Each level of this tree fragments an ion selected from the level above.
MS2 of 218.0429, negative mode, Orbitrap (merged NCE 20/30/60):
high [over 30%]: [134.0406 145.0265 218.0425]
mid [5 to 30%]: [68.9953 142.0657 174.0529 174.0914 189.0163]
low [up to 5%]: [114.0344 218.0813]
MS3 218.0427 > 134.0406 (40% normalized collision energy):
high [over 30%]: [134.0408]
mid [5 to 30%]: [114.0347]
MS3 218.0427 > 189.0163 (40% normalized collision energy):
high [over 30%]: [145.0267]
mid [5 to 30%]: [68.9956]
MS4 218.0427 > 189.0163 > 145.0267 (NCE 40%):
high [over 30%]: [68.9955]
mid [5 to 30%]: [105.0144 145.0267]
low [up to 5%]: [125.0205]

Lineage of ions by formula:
C9H7F3NO2- -(CH2F2O2)-> C8H5FN-
C9H7F3NO2- -(CH3N)-> C8H4F3O2- -(CO2)-> C7H4F3-
{"adduct": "[M-H]-", "formula": "C9H8F3NO2", "smiles": "O=C(O)CNc1ccccc1C(F)(F)F"}
